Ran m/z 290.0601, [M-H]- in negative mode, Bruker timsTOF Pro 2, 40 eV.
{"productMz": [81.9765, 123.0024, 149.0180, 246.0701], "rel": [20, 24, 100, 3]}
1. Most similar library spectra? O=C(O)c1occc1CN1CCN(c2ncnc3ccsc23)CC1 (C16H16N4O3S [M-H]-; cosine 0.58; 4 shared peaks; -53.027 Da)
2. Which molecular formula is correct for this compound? C13H13N3O3S
3. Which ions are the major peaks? 149.0180 C7H5N2S-
4. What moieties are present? carboxylic acid, amide, pyridine, pyrrolidine
5. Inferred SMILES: Cc1nsc2ncc(C(=O)N3CCC(C(=O)O)C3)cc12
